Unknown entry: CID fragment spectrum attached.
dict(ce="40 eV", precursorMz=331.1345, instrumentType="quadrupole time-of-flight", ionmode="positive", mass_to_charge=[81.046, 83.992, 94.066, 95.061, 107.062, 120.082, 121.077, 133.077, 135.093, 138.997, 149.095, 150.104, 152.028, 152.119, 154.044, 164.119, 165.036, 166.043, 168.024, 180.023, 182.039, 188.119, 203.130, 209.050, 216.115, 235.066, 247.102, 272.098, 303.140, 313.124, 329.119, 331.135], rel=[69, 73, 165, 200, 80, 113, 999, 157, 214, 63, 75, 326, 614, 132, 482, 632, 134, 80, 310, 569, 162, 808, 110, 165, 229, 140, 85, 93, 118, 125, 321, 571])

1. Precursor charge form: [M+H]+
2. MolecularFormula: C15H18N6OS
3. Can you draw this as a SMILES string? Cc1nn2c(=O)cc(CN3CCC(c4ccn[nH]4)CC3)nc2s1
